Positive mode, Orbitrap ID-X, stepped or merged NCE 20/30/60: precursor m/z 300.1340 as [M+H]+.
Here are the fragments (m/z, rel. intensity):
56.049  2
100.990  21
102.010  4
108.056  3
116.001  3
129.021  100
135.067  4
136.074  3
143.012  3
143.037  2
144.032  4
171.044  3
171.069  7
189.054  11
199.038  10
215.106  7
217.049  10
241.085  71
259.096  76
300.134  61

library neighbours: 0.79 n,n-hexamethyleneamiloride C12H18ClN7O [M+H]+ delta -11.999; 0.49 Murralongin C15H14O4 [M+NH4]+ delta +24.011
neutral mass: 299.1261
candidate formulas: C8H21N5O5S (+1.3 ppm), C12H21F3NO2P (+1.7 ppm), C11H18ClN7O (+2.0 ppm), C9H17N9OS (-3.2 ppm), C11H20F3N3OS (-4.0 ppm); 17 CHNOPSFCl formulas within 5 ppm
formula: C11H18ClN7O
fragments: 241.085 C10H14ClN4O+, 215.106 C9H16ClN4+, 199.038 C7H8ClN4O+
class: Pyrazines
groups: guanidine; aryl chloride
smiles: CCN(c1nc(N)c(C(=O)N=C(N)N)nc1Cl)C(C)C
name: EIPA
